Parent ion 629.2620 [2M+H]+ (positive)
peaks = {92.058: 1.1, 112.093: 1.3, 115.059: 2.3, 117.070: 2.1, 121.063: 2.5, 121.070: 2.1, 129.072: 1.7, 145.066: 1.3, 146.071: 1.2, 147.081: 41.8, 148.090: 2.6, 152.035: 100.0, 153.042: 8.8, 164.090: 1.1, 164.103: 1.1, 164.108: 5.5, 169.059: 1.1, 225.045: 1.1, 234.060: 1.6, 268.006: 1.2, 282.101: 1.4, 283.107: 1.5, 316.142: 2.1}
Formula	C17H18N2O4
Smiles	COc1cccc(C2CC2NC(=O)c2c[nH]c(=O)cc2OC)c1
Instrument	Bruker timsTOF Pro 2
Collision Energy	60 eV
Ccs	241.2
